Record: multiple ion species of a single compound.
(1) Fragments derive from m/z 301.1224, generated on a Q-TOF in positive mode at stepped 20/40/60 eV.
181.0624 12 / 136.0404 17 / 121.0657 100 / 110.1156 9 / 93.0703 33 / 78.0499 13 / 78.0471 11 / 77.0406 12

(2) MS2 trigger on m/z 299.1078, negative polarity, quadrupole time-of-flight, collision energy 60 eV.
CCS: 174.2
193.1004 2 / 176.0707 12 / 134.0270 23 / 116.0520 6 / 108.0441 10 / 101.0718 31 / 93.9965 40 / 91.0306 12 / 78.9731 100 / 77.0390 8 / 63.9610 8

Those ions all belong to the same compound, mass 300.1151 from 301.1224 as [M+H]+, 300.1151 from 299.1078 as [M-H]-.
Formula	C13H20N2O4S
Fragments	from the [M-H]- precursor, 176.0707 C10H10NO2-; 134.0270 C4H8NO2S-; 101.0718 C4H9N2O-; 93.9965 CH4NO2S-; 78.9731 HNO2S-
Smiles	CC(C)(NS(C)(=O)=O)C(=O)NC1CCCc2occc21
